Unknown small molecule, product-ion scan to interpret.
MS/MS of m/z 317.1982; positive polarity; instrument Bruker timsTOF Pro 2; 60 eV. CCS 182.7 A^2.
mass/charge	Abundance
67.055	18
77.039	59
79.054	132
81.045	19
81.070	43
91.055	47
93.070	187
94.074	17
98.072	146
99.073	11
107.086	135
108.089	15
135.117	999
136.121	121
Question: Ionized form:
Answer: [M+H]+
Question: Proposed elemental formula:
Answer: C17H24N4O2
Question: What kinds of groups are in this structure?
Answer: amide; pyrazole
Question: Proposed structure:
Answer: Cn1ccc(NC(=O)CNC(=O)C23CC4CC(CC(C4)C2)C3)n1
